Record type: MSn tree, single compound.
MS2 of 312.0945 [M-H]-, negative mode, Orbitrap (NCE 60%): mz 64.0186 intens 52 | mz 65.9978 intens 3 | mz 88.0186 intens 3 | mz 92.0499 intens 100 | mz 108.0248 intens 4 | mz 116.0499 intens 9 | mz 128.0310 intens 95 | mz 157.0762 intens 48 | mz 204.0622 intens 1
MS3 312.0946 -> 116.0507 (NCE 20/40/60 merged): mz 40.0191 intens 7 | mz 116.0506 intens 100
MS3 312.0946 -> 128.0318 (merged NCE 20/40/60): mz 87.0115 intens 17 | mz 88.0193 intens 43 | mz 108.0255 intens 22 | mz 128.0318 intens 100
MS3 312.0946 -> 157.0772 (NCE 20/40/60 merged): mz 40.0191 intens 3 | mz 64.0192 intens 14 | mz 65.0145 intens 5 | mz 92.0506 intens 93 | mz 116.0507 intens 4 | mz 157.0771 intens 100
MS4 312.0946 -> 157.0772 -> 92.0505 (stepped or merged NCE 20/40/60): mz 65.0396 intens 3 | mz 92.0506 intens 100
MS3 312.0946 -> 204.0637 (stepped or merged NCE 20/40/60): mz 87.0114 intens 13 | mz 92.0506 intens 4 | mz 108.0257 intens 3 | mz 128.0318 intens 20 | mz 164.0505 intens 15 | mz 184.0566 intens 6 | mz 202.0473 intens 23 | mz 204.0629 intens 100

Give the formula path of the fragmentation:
C17H12F2N3O- -(C11H8N2O)-> C6H4F2N-
C17H12F2N3O- -(C7H3F2NO)-> C10H9N2- -(C4H3N)-> C6H6N-
FORMULA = C17H13F2N3O
SMILES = Cc1c(C(=O)Nc2cc(F)cc(F)c2)cnn1-c1ccccc1
